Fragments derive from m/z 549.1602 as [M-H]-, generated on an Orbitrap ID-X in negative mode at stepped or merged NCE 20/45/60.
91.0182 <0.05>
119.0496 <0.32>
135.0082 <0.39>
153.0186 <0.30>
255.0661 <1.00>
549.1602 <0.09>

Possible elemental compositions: C25H32Cl2N6O2S (-1.8 ppm), C26H30O13 (-2.1 ppm), C32H22N8S (-2.4 ppm), C25H37Cl2O7P (+3.8 ppm), C24H33Cl2FN2O7 (+4.7 ppm); 315 CHNOPSFCl formulas within 5 ppm. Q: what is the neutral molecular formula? C26H30O13. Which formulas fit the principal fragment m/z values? 255.0661 C15H11O4-, 135.0082 C7H3O3-, 119.0496 C8H7O-. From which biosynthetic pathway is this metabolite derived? Shikimates and Phenylpropanoids > Flavonoids. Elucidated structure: O=C1CC(c2ccc(OC3OC(CO)C(O)C(O)C3OC3OCC(O)(CO)C3O)cc2)Oc2cc(O)ccc21. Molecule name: Liquiritin apioside. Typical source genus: Glycyrrhiza.
